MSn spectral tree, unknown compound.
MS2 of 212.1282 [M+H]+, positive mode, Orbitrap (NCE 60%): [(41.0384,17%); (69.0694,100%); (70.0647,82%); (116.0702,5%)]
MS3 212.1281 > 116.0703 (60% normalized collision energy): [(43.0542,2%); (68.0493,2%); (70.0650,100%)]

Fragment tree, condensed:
C11H18NO3+ -(C6H8O)-> C5H10NO2+
FORMULA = C11H17NO3
SMILES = O=C(O)C1CCCN1C(=O)C1CCCC1
